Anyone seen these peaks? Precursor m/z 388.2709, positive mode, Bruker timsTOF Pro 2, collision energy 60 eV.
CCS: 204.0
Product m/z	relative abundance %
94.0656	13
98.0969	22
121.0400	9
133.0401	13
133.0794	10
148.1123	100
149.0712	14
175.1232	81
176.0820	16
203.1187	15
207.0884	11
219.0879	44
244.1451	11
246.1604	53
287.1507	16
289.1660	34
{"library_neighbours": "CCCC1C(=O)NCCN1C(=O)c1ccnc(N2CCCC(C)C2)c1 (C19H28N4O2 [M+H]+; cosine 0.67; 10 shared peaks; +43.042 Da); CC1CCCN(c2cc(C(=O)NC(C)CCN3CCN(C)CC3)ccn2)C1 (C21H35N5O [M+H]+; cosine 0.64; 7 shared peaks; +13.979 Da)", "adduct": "[M+H]+", "neutral_mass": "387.2634", "candidate_formulas": "C21H33N5O2 (+0.5 ppm), C19H32F3N5 (+6.8 ppm), C26H33N3 (-9.9 ppm); 20 CHNOPSFCl formulas within 10 ppm", "formula": "C21H33N5O2", "smiles": "CC1CCCN(c2cc(C(=O)NCCNC(=O)NC3CCCCC3)ccn2)C1"}
